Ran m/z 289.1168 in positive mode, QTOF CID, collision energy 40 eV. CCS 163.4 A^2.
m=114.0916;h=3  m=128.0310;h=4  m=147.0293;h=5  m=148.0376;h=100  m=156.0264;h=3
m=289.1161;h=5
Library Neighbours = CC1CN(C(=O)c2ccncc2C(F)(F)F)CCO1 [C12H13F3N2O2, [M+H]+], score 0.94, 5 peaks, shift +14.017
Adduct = [M+H]+
Neutral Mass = 288.1086
Candidate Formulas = C12H20ClF3O2 (-3.0 ppm), C13H15F3N2O2 (+3.3 ppm), C13H18F2N2OS (-4.4 ppm), C10H19F3N2O2S (-8.4 ppm), C16H12N6 (-9.8 ppm); 35 CHNOPSFCl formulas within 10 ppm
Formula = C13H15F3N2O2
Fragments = 148.0376 C6H5F3N+, 147.0293 C6H4F3N+, 128.0310 C6H4F2N+
Smiles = CC1(C)CN(C(=O)c2ccncc2C(F)(F)F)CCO1
Name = 2,2-dimethyl-4-[3-(trifluoromethyl)pyridine-4-carbonyl]morpholine
